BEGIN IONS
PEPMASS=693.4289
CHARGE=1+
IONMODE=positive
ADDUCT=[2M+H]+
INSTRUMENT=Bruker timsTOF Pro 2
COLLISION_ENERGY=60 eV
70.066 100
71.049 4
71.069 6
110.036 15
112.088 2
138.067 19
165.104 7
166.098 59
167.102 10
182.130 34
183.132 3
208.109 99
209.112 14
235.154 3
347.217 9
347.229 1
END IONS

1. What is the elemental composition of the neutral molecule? C17H26N6O2
2. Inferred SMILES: n1(CC(C)C)cc(NC(=O)N2CCCC2c2noc(C(C)C)n2)cn1
